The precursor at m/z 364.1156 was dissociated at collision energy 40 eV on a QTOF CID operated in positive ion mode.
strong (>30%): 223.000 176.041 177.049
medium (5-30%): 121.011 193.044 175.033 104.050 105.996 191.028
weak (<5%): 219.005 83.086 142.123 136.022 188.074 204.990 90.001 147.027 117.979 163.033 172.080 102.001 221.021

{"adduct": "[M+H]+", "formula": "C17H21N3O2S2", "name": "N-cyclohexyl-2-[(5-phenyl-1,3,4-thiadiazol-2-yl)methanesulfinyl]acetamide", "smiles": "O=C(CS(=O)Cc1nnc(-c2ccccc2)s1)NC1CCCCC1"}
